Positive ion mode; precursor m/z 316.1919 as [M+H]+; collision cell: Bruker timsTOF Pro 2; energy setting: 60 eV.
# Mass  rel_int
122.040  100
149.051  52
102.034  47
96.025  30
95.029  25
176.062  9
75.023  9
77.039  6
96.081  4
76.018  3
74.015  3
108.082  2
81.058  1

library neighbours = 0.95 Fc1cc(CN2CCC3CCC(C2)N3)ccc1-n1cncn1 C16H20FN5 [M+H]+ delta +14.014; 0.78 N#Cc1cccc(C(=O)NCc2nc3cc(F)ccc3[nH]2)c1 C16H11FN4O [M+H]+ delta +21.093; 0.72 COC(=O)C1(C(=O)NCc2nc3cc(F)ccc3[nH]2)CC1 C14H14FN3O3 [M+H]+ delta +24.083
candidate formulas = C12H25N7OS (+1.6 ppm), C10H27FN5O3P (+3.4 ppm), C19H25NO3 (+3.7 ppm), C17H22FN5 (-4.1 ppm); 18 CHNOPSFCl formulas within 10 ppm
formula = C17H22FN5
smiles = CC12CNCC1(C)CN(Cc1ccc(-n3cncn3)c(F)c1)C2
